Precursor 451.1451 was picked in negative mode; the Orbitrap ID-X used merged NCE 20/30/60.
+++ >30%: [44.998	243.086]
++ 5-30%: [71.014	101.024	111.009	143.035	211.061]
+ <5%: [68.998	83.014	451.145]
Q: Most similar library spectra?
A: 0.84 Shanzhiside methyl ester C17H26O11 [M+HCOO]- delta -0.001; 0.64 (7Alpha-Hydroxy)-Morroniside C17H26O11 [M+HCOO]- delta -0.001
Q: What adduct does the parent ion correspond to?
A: [M+HCOO]-
Q: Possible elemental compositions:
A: C15H22N10S2 (-0.3 ppm), C17H26O11 (-1.5 ppm), C19H21ClF2N6 (-3.8 ppm); 81 CHNOPSFCl formulas within 5 ppm
Q: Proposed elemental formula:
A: C17H26O11
Q: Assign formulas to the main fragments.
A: 243.086 C11H15O6-; 143.035 C6H7O4-; 111.009 C5H3O3-; 71.014 C3H3O2-; 44.998 CHO2-
Q: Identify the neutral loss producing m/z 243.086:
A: C7H12O7
Q: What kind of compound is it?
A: Terpene glycosides
Q: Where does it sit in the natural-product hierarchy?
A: Terpenoids; Monoterpenoids; Iridoids monoterpenoids
Q: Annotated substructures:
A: ester, alcohol, methoxy, glycoside
Q: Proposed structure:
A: COC(=O)C1=COC(OC2OC(CO)C(O)C(O)C2O)C2C(C)C(O)C(O)C12
Q: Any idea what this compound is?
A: 6beta-hydroxyloganin
Q: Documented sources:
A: Nyctanthes arbor-tristis, Citharexylum spinosum, among others
